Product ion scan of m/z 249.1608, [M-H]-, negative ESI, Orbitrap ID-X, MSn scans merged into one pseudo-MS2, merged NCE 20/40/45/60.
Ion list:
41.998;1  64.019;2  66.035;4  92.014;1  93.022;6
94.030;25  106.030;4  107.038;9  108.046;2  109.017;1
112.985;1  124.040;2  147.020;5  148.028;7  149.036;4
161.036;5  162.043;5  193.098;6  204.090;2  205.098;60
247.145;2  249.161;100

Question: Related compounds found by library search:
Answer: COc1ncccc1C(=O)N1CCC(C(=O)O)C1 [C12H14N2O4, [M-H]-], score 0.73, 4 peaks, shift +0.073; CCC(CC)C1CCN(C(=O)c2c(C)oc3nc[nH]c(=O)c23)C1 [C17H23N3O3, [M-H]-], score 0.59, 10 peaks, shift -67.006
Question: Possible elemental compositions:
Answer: C14H22N2O2 (-0.2 ppm), C7H22N8S (-2.9 ppm), C11H23FN2O3 (-4.8 ppm); 4 CHNOPSFCl formulas within 5 ppm
Question: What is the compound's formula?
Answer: C14H22N2O2
Question: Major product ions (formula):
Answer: 205.098 C11H13N2O2-; 107.038 C6H5NO-; 94.030 C5H4NO-
Question: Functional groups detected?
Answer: amide; pyridine
Question: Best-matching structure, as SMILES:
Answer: CC(C)CN(CC(C)C)C(=O)c1cncc(O)c1
